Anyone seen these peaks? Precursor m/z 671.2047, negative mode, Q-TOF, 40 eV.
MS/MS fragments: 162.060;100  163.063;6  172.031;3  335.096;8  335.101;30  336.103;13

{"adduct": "[2M-H]-", "formula": "C12H18F2N4O3S"}
